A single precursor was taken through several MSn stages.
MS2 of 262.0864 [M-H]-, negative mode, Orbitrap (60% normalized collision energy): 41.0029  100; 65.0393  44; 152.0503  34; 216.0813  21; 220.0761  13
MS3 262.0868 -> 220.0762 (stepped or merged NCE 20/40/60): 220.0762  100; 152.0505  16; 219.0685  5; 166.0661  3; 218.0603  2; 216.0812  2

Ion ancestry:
C17H12NO2- -(C2H2O)-> C15H10NO-
formula	C17H13NO2
name	RV01
smiles	c1(C=Cc2ccnc3ccccc23)cc(O)cc(O)c1
